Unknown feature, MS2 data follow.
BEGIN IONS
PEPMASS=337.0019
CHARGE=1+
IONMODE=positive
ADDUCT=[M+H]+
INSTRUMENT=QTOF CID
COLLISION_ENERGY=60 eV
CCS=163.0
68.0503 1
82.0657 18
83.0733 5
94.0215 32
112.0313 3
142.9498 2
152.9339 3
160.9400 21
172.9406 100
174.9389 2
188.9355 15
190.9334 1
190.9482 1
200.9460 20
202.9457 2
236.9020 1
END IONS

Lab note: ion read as [M+H]+, so M = 337.0019 - 1.0073 = 335.9946 Da.
Elemental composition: C11H14BrFN2O2S, +0.8 ppm, RDBE 5.
Here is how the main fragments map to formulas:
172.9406 C6H3BrF+, loss of C5H12N2O2S
94.0215 C6H3F+, loss of C5H12BrN2O2S
83.0733 C5H9N+, loss of C6H6BrFNO2S
82.0657 C5H8N+, loss of C6H7BrFNO2S
Taken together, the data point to NCC1CCN(S(=O)(=O)c2ccc(F)cc2Br)C1 (C11H14BrFN2O2S).
